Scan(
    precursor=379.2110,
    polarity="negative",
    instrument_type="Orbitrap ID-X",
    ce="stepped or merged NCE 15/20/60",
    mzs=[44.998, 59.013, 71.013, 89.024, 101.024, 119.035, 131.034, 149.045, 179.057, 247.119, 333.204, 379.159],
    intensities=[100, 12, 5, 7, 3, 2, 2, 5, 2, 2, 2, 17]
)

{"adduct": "[M+HCOO]-", "precursor_ion": "C21H31O6-", "fragments": "71.013 C3H3O2-; 59.013 C2H3O2-; 44.998 CHO2-", "formula": "C20H30O4", "class": "Lipids and lipid-like molecules > Prenol lipids > Terpene lactones", "groups": "lactone; alcohol", "smiles": "C=C1CCC2C(C)(CO)C(O)CCC2(C)C1CCC1=CCOC1=O", "name": "14-deoxyandrographolide"}
